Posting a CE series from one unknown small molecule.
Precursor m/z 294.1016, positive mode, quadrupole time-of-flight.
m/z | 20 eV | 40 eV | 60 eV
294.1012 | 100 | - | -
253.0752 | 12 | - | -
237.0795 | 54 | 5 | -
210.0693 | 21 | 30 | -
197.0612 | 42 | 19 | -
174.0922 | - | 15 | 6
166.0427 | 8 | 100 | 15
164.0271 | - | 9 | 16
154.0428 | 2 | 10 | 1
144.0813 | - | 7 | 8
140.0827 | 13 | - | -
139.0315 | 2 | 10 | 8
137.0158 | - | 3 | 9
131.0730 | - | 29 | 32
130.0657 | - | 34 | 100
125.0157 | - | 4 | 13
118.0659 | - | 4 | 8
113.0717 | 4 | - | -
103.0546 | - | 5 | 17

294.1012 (C14H17ClN3O2+) is most intense at low collision energy but is overtaken by 130.0657 (C9H8N+) at high collision energy.
1. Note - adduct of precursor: [M+H]+
2. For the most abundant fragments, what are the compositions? 210.0693 C11H13ClNO+, 174.0922 C11H12NO+, 166.0427 C9H9ClN+, 164.0271 C9H7ClN+, 154.0428 C8H9ClN+, 140.0827 C6H10N3O+, 131.0730 C9H9N+, 130.0657 C9H8N+
3. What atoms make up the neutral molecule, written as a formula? C14H16ClN3O2
4. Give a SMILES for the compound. Cc1nonc1CN1CCOC(c2ccccc2Cl)C1
